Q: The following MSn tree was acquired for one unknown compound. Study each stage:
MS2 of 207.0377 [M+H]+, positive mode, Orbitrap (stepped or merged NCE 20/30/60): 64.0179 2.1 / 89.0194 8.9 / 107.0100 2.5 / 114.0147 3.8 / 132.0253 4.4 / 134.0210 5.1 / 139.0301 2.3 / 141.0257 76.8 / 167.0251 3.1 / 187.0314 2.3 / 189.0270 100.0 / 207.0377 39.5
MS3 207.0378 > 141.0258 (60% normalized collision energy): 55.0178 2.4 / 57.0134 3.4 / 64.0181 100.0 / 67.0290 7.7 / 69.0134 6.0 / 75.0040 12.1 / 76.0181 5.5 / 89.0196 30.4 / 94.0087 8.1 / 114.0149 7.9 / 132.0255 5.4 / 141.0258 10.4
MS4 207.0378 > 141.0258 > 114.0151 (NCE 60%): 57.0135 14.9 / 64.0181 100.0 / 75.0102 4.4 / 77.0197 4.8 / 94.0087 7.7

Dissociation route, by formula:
C7H6F3N2O2+ -(CH3FO2)-> C6H3F2N2+ -(CHN)-> C5H2F2N+
1. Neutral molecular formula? C7H5F3N2O2
2. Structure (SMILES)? Nc1nccc(C(F)(F)F)c1C(=O)O
3. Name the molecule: 2-AMINO-4-(TRIFLUOROMETHYL)NICOTINIC ACID
